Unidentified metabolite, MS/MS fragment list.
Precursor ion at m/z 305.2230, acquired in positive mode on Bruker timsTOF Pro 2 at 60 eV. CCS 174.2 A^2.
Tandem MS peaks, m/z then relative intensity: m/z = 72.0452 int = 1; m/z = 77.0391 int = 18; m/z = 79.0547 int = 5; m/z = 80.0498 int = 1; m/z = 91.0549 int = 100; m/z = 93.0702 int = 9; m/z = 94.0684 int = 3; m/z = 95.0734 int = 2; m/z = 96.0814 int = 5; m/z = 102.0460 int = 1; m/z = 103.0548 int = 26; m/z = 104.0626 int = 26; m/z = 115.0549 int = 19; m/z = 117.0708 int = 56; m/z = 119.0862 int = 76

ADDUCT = [M+H]+
NEUTRAL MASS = 304.2151
PRECURSOR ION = C18H29N2O2+
FRAGMENTS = 119.0862 C9H11+; 117.0708 C9H9+; 91.0549 C7H7+
DIAGNOSTIC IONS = 91.0549 = benzyl/tropylium; 77.0391 = phenyl
FORMULA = C18H28N2O2
RDBE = 6
GROUPS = amide; alcohol; tertiary amine; benzene ring; piperidine
SMILES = CCc1ccccc1CN1CCCC(O)(CC(=O)N(C)C)C1
